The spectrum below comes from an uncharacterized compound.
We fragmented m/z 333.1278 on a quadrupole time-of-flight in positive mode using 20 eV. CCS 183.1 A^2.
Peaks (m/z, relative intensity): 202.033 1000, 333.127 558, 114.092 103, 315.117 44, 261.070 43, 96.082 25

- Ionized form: [M+H]+
- Neutral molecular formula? C17H20N2O3S
- Putative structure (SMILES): Cc1nc(-c2ccc(C(=O)N3CC(O)CC3(C)CO)cc2)cs1
